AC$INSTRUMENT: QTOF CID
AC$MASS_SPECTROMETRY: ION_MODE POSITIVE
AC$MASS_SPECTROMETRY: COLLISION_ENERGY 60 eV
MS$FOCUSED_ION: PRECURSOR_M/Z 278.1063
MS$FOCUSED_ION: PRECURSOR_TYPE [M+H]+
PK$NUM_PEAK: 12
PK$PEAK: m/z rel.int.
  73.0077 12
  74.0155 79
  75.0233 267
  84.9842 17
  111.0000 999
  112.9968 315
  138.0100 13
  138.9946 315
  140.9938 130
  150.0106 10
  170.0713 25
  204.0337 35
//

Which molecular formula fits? C14H16ClN3O. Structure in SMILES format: CC(C)Cn1ccnc1NC(=O)c1ccccc1Cl. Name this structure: 2-chloro-N-[1-(2-methylpropyl)-1H-imidazol-2-yl]benzamide.
